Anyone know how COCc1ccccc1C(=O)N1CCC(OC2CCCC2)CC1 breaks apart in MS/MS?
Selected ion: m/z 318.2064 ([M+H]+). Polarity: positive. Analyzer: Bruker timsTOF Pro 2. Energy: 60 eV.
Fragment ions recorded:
- Big peaks (above 30% of base peak): 91.055 [C7H7+], 146.061 [C9H8NO+], 119.050 [C8H7O+]
- Mid-size peaks (5-30%): 134.061 [C8H8NO+], 149.060 [C9H9O2+], 116.050 [C8H6N+]
- Small peaks (below 5%): 118.066 [C8H8N+], 218.118 [C13H16NO2+], 133.066 [C9H9O+], 118.042 [C8H6O+], 128.050 [C9H6N+]
CCS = 179.8
